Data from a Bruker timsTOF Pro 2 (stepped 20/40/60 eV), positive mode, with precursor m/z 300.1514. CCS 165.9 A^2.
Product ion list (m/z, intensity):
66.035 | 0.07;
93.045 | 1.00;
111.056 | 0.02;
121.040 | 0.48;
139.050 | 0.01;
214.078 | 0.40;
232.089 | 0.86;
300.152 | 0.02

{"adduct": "[M+H]+", "neutral_mass": "299.1434", "fragments": "232.089 C12H11FN3O+; 214.078 C12H9FN3+; 121.040 C6H5N2O+", "formula": "C17H18FN3O", "smiles": "Cc1cnc(C(=O)N(c2ccccc2F)C2CCCC2)cn1", "name": "N-cyclopentyl-N-(2-fluorophenyl)-5-methylpyrazine-2-carboxamide"}
